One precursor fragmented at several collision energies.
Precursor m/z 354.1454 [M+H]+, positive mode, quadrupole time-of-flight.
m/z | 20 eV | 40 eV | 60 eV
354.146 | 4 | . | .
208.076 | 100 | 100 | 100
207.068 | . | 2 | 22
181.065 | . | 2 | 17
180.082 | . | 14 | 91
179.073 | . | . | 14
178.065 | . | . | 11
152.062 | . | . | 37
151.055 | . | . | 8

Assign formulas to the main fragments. 208.076 C14H10NO+; 207.068 C14H9NO+; 180.082 C13H10N+; 179.073 C13H9N+; 178.065 C13H8N+
Molecular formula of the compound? C19H19N3O4
Give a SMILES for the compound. CCOC(=O)NCC(=O)NC(c1cccnc1)c1cc2ccccc2o1
